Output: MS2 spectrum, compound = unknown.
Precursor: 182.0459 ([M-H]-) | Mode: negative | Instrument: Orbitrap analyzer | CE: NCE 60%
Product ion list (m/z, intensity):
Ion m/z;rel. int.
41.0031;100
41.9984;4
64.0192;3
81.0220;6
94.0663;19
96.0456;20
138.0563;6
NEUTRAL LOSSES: CO2 (carbon dioxide) to 138.0563
FORMULA: C8H9NO4
SMILES: Cc1cc(O)cc(=O)n1CC(=O)O
